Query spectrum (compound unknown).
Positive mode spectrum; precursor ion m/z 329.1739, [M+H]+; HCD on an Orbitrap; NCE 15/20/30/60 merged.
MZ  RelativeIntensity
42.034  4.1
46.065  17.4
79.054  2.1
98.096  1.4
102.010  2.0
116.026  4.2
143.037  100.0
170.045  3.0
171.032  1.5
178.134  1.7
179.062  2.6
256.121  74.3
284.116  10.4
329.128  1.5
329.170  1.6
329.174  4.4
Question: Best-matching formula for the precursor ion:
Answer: C15H26ClN4O2+
Question: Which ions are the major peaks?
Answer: 284.116 C13H19ClN3O2+; 256.121 C12H19ClN3O+; 143.037 C6H8ClN2+; 46.065 C2H8N+; 42.034 C2H4N+
Question: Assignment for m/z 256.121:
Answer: C12H19ClN3O+
Question: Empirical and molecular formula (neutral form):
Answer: C15H25ClN4O2
Question: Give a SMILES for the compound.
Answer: N(C(=O)Cn1nc(C)c(Cl)c1C)C(CC(C)C)C(=O)N(C)C
